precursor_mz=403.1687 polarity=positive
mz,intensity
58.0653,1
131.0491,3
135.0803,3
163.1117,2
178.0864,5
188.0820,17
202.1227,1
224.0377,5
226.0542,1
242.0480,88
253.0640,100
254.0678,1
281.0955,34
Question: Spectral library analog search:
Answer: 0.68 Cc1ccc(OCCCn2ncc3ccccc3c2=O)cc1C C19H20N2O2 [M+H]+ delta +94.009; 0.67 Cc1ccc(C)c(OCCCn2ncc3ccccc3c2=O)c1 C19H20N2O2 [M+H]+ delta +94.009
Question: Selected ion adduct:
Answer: [M+H]+
Question: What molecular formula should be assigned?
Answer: C21H26N2O4S
Question: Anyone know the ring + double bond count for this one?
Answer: 10
Question: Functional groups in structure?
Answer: lactam, sulfonamide, benzene ring
Question: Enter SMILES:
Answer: CCc1ccc(OCCCNS(=O)(=O)c2ccc(C3CNC(=O)C3)cc2)cc1
Question: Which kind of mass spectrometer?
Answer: Orbitrap ID-X
Question: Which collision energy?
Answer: 30% (normalized)
